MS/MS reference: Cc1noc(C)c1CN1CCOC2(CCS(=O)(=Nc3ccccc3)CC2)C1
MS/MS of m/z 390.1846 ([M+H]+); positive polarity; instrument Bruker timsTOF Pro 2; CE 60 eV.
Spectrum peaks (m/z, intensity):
strong (>30%): 92.0499 [C6H6N+] 110.0605 [C6H8NO+]
medium (5-30%): 65.0394 [C5H5+] 68.0500 [C4H6N+] 108.0449 [C6H6NO+] 137.0713 [C7H9N2O+] 172.0792 [C8H14NOS+]
weak (<5%): 77.0392 [C6H5+] 78.0469 [C6H6+] 79.0544 [C6H7+] 82.0657 [C5H8N+] 91.0549 [C7H7+] 113.0424 118.0655 126.0914 [C7H12NO+] 159.0923 [C10H11N2+]
